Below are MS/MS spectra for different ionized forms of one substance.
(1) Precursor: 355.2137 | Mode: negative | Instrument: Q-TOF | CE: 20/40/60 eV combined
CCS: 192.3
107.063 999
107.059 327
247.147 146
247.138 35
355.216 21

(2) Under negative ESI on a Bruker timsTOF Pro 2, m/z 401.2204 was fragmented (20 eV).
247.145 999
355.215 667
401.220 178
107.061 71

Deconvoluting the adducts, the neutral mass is 356.2210 from 355.2137 as [M-H]-; 356.2222 from 401.2204 as [M+HCOO]-.
1. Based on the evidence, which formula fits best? C20H28N4O2
2. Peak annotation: from the [M+HCOO]- precursor, 355.215 C20H27N4O2-; 247.145 C14H19N2O2-; 107.061 C6H7N2-
3. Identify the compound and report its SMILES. CC(=O)NC1(CNC(=O)Nc2ccnc(C)c2)C2CC3CC(C2)CC1C3
